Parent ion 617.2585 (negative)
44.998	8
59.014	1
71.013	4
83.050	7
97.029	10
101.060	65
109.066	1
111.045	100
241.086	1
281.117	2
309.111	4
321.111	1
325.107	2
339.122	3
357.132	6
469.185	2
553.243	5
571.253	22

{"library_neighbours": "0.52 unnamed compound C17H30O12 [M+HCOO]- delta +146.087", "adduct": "[M+HCOO]-", "candidate_formulas": "C26H42FN4O5PS (+0.9 ppm), C28H35ClF2N8O (+2.2 ppm), C20H44F3N4O7PS (-3.0 ppm), C31H40O10 (-3.2 ppm), C33H43ClFO3P (-3.4 ppm); 233 CHNOPSFCl formulas within 5 ppm", "formula": "C31H40O10", "fragments": "571.253 C31H39O10-, 111.045 C6H7O2-, 101.060 C5H9O2-, 97.029 C5H5O2-, 44.998 CHO2-", "neutral_losses": "CH2O2 (formic acid from the adduct) to 571.253", "class": "Lipids and lipid-like molecules > Prenol lipids > Triterpenoids", "smiles": "CCC(C)C(=O)OC1CC(O)C23C4OCC5(C(O)CC2C1(C)C(O)O4)C3C(=O)CC1(C)C(c2ccoc2)CC2OC215", "instrument": "Orbitrap ID-X", "collision_energy": "merged NCE 20/30/60"}
